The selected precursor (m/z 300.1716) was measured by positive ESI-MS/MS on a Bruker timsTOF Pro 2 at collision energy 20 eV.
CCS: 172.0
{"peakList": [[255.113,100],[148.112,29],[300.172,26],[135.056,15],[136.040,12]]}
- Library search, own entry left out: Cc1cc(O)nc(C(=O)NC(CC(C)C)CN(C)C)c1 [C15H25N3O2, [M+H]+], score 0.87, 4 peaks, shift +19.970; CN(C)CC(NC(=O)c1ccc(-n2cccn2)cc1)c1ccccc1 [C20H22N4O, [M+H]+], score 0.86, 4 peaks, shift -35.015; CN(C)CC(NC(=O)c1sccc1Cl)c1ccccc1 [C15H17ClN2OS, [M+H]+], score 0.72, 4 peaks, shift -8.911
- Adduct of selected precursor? [M+H]+
- Mass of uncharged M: 299.1634
- Which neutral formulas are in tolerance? C9H23ClFN7O (+2.2 ppm), C17H21N3O2 (+3.2 ppm), C9H26ClN7S (-5.2 ppm), C10H18FN9O (+8.3 ppm), C12H19F2N7 (-8.9 ppm); 22 CHNOPSFCl formulas within 10 ppm
- Assigned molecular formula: C17H21N3O2
- Major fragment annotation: 255.113 C15H15N2O2+; 148.112 C10H14N+; 136.040 C7H6NO2+; 135.056 C7H7N2O+
- Detected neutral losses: C2H7N (dimethylamine or ethylamine) to 255.113
- What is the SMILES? Cc1ccc(C(=O)NC(CN(C)C)c2ccccc2)c(=O)[nH]1
